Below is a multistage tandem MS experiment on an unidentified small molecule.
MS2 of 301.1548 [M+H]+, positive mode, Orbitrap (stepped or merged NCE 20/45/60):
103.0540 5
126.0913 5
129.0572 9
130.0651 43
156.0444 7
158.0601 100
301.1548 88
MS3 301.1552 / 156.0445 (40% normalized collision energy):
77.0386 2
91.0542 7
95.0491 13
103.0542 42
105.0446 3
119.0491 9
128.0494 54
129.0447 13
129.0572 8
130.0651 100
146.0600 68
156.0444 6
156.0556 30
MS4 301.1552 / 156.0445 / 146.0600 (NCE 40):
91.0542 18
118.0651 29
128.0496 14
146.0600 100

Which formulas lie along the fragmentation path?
C17H21N2O3+, minus C7H15NO2 gives C10H6NO+
{"formula": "C17H20N2O3", "smiles": "COCC1(O)CCN(C(=O)c2cccc3cnccc23)CC1"}
